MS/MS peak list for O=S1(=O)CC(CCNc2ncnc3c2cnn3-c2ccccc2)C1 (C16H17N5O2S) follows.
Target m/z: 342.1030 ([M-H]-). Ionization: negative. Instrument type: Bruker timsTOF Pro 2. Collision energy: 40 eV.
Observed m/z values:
63.9637  100; 188.0892  5; 210.0789  7; 278.1402  6
